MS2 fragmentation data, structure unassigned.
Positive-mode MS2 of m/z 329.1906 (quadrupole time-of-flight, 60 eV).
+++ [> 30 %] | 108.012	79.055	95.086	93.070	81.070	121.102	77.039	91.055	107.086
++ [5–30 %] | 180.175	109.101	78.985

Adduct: [M+H]+
Neutral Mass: 328.1821
Precursor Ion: C16H29N2O3S+
Fragments: 108.012 C2H6NO2S+; 95.086 C7H11+; 79.055 C6H7+
Formula: C16H28N2O3S
Rdbe: 4
Groups: amide, sulfonamide, pyrrolidine
Smiles: CS(=O)(=O)NCCC(=O)N1CCCC1CC1CC2CCC1C2
